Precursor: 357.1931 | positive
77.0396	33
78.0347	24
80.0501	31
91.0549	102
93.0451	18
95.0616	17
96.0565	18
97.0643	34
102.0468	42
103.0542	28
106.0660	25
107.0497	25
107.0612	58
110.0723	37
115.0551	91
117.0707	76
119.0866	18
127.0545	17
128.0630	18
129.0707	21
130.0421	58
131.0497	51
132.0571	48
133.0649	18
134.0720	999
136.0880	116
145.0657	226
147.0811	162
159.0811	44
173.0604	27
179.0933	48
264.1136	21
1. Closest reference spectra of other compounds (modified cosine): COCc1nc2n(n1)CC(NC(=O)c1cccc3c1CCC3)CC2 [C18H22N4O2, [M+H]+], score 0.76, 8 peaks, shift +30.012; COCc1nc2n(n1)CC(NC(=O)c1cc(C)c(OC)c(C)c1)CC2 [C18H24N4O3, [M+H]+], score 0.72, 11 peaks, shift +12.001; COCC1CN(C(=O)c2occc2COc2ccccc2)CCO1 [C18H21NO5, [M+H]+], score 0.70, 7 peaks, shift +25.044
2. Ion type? [M+H]+
3. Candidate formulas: C17H29N2O4P (-1.9 ppm), C18H29ClN2O3 (-2.4 ppm), C19H24N4O3 (+2.8 ppm), C19H27ClF2N2 (+7.7 ppm), C12H29N4O6P (+9.4 ppm); 49 CHNOPSFCl formulas within 10 ppm
4. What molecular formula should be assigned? C19H24N4O3
5. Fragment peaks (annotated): 147.0811 C10H11O+; 145.0657 C10H9O+; 134.0720 C7H8N3+
6. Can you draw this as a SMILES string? COCc1nc2n(n1)CC(NC(=O)C1CCc3ccc(OC)cc31)CC2
7. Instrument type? Bruker timsTOF Pro 2
8. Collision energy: 60 eV
9. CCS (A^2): 185.9
